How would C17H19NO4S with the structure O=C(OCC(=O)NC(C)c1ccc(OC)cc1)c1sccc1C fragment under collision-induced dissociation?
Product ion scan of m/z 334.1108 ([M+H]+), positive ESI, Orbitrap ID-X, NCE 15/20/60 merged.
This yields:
[
79.054 : 0.08 C6H7+
91.054 : 0.03 C7H7+
103.054 : 0.07 C8H7+
105.069 : 0.28 C8H9+
120.056 : 0.05 C8H8O+
125.005 : 0.07 C6H5OS+
135.080 : 1.00 C9H11O+
183.011 : 0.03 C8H7O3S+
]
